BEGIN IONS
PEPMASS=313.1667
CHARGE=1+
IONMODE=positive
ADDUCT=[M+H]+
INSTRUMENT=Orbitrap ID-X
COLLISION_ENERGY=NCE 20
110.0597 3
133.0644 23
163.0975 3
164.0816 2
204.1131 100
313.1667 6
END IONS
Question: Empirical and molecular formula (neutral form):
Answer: C17H20N4O2
Question: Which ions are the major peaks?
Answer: 204.1131 C11H14N3O+; 133.0644 C9H9O+; 110.0597 C6H8NO+
Question: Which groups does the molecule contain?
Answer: amide, pyridine, piperidine
Question: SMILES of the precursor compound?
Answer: Cc1cnccc1OCC1CCN(C(=O)c2cnccn2)CC1
